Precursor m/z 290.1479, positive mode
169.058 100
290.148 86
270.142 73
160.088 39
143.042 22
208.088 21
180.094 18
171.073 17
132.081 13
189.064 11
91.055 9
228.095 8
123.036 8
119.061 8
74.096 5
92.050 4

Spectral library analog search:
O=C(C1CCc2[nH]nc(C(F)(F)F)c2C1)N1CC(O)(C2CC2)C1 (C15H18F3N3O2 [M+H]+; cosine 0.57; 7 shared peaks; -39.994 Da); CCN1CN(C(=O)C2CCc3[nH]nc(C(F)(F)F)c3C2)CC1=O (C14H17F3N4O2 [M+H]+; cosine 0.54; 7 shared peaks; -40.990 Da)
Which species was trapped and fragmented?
[M+H]+
Candidate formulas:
C13H18F3N3O (+1.5 ppm), C16H17F2N3 (+5.4 ppm), C13H21F2N3S (-6.2 ppm), C8H21F2N5O2S (+7.7 ppm), C13H24ClN3S (+9.3 ppm); 19 CHNOPSFCl formulas within 10 ppm
Elemental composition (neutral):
C13H18F3N3O
Index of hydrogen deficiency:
5
Resolved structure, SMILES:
C(C)(C)N(C)C(=O)C1CCc2[nH]nc(C(F)(F)F)c2C1
Which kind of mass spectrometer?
Bruker timsTOF Pro 2
Collision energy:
20/40/60 eV combined
Collision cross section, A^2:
161.8
